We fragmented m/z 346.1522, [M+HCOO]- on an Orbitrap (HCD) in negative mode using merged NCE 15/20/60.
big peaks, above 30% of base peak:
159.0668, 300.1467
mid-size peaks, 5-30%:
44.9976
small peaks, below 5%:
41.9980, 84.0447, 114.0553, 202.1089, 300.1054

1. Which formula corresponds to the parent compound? C15H19N5O2
2. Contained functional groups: amide, pyrimidine
3. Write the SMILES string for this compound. O=C(NCCNc1cc(-n2cccc2)ncn1)C1CCCO1
